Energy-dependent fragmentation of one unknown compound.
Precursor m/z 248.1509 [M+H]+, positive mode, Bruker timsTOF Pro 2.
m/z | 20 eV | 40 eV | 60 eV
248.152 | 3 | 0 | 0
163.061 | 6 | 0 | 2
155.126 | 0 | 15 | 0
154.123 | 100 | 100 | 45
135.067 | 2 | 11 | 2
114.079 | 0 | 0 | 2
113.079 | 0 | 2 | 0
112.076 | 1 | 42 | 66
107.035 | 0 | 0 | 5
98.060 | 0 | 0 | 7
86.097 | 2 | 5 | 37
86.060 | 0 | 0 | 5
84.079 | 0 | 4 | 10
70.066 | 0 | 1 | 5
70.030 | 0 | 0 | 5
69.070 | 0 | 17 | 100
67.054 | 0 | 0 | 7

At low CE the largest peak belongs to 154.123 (C9H16NO+); by high CE, 69.070 (C5H9+) is largest.
Fragments	154.123 C9H16NO+; 135.067 C6H7N4+; 112.076 C6H10NO+; 86.097 C5H12N+; 69.070 C5H9+
Formula	C12H17N5O
Smiles	N#Cc1ncn(CCCC(=O)N2CCCCC2)n1
